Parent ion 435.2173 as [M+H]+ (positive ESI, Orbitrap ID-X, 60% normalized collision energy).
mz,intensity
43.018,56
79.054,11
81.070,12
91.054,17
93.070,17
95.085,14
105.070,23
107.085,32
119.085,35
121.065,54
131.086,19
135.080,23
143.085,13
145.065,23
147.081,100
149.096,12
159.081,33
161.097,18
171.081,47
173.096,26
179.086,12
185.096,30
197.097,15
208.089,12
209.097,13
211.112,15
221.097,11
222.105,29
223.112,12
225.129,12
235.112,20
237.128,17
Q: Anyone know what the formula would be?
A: C24H31FO6
Q: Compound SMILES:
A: CC(=O)OCC(=O)C1(O)C(C)CC2C3CCC4=CC(=O)C=CC4(C)C3(F)C(O)CC21C
Q: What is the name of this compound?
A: Dexamethasone acetate
